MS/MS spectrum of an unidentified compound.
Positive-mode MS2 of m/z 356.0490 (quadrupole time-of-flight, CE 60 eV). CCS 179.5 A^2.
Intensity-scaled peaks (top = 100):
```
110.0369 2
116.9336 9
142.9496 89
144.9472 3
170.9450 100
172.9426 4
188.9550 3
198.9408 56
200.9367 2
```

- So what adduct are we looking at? [M+H]+
- Monoisotopic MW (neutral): 355.0419
- Precursor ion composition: C15H19BrNO4+
- Top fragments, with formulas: 198.9408 C7H4BrO2+; 170.9450 C6H4BrO+; 142.9496 C5H4Br+
- Fragment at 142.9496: C5H4Br+
- Which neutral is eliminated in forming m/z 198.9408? C8H15NO2
- Formula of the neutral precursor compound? C15H18BrNO4
- Calculate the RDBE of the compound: 7
- Which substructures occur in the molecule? carboxylic acid, amide, benzene ring, pyrrolidine, aryl bromide
- Can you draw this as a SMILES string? CC(C)Oc1cc(Br)cc(C(=O)N2CCC(C(=O)O)C2)c1
